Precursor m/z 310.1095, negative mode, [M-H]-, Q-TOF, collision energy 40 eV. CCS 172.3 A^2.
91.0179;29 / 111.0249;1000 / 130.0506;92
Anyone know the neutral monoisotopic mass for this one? 311.1169
Q: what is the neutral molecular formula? C15H18FNO5
Precursor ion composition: C15H17FNO5-
Can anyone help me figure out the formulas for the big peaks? 130.0506 C5H8NO3-; 111.0249 C6H4FO-
Translate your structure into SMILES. C(=O)(O)C1COCCN1C(=O)CCCOc1ccc(F)cc1
Compound: 4-[4-(4-fluorophenoxy)butanoyl]morpholine-3-carboxylic acid
